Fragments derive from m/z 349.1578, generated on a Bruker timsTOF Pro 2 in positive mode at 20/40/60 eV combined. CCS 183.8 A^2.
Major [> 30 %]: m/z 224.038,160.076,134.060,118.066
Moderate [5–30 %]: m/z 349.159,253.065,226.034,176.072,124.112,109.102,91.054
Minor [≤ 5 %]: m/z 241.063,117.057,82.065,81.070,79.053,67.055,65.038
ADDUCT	[M+H]+
FRAGMENTS	253.065 C11H13N2O3S+; 224.038 C10H10NO3S+; 160.076 C10H10NO+; 134.060 C8H8NO+; 118.066 C8H8N+
FORMULA	C18H24N2O3S
SMILES	O=C(C)N1CCc2cc(S(=O)(=O)NCCC3=CCCCC3)ccc21
